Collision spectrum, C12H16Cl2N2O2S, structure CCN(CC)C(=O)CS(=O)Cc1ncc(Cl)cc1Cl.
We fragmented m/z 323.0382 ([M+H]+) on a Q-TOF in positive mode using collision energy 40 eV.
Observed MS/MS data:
M 5-30%: 146.0642,171.9624,189.9293 | S >30%: 100.0763,104.0534,159.9722,160.9802,203.9441,207.9394
CCS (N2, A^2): 165.5
